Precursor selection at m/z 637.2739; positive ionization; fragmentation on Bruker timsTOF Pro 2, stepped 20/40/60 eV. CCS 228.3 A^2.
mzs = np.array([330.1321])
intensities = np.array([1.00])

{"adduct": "[2M+Na]+", "formula": "C16H21NO5"}
